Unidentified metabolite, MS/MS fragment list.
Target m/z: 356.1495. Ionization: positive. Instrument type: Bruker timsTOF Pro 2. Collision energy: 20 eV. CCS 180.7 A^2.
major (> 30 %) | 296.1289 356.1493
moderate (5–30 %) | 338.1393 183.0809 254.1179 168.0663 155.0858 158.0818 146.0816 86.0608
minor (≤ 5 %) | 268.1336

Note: [M+H]+ assumed; M = 356.1495 - 1.0073 = 355.1422 Da.
The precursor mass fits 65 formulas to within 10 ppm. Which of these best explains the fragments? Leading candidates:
C11H23FN5O5P +0.4 ppm, 97%
C20H21NO5 +0.7 ppm, 97%
C13H21N7O3S -1.2 ppm, 92%
C10H19F2N7O5 +1.8 ppm, 97%
C14H22N5O4P +3.6 ppm, 97%
Tied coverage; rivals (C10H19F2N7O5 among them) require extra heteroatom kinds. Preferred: C20H21NO5, +0.7 ppm, RDBE 11.
So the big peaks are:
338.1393 C20H20NO4+, loss of water (H2O)
296.1289 C18H18NO3+, loss of acetic acid (C2H4O2)
254.1179 C16H16NO2+, loss of C4H6O3
183.0809 C13H11O+, loss of C7H11NO4
168.0663 C8H10NO3+, loss of C12H12O2
158.0818 C7H12NO3+, loss of C13H10O2
155.0858 C12H11+, loss of C8H11NO5
146.0816 C6H12NO3+, loss of C14H10O2
86.0608 C4H8NO+, loss of C16H14O4
Substructures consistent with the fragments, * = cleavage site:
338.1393 *C(=O)CC1COCCN1C(=O)COc1ccccc1-c1ccccc1
296.1289 *C1COCCN1C(=O)COc1ccccc1-c1ccccc1
254.1179 *CCN(*)C(=O)COc1ccccc1-c1ccccc1
183.0809 *COc1ccccc1-c1ccccc1
Final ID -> OC(=O)CC1COCCN1C(=O)COc1ccccc1-c1ccccc1 | C20H21NO5
No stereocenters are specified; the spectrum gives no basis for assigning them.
